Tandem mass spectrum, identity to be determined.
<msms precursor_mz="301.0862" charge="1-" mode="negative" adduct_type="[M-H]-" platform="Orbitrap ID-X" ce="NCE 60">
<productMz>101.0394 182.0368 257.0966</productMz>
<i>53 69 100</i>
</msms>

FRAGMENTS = 257.0966 C19H13O-; 182.0368 C12H6O2-; 101.0394 C8H5-
FORMULA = C20H14O3
SMILES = Cc1ccc(C(=O)c2coc3c2cc(O)c2ccccc23)cc1
